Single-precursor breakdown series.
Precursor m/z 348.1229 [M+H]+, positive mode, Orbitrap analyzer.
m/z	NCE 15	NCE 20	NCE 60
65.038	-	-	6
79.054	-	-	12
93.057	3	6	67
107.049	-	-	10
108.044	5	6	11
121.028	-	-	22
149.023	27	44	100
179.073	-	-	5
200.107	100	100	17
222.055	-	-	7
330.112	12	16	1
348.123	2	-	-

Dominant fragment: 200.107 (C13H14NO+) at low energy, 149.023 (C8H5O3+) at high energy.
- Interpreted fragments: 330.112 C21H16NO3+, 200.107 C13H14NO+, 149.023 C8H5O3+, 121.028 C7H5O2+, 108.044 C6H6NO+, 107.049 C7H7O+, 93.057 C6H7N+, 79.054 C6H7+
- Candidate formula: C21H17NO4
- Give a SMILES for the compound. Cc1ccc(Oc2ccc(NC(=O)c3ccccc3C(=O)O)cc2)cc1
- Proposed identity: 2-[[4-(4-methylphenoxy)phenyl]carbamoyl]benzoic acid
